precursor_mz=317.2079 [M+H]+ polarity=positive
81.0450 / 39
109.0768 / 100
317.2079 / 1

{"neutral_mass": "316.2012", "formula": "C16H24N6O", "fragments": "109.0768 C6H9N2+; 81.0450 C4H5N2+", "name": "1-[(1-ethyl-1H-pyrazol-4-yl)methyl]-4-(1-methyl-1H-pyrazole-5-carbonyl)-1,4-diazepane", "smiles": "CCn1cc(CN2CCCN(C(=O)c3ccnn3C)CC2)cn1", "instrument": "Bruker timsTOF Pro 2", "collision_energy": "stepped 20/40/60 eV", "ccs": "175.4"}
